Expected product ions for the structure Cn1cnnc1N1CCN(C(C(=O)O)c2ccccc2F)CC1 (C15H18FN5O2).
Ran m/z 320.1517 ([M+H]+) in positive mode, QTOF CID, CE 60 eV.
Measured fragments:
> 30 % at m/z 168.1254 125.0833 111.0676 99.0677 97.0467.
5–30 % at m/z 125.0409 123.0646 109.0467 103.0553 82.0409 77.0400.
≤ 5 % at m/z 151.0991 137.0832 133.0464 105.0349 95.0303 84.0567 83.0621.
CCS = 167.2
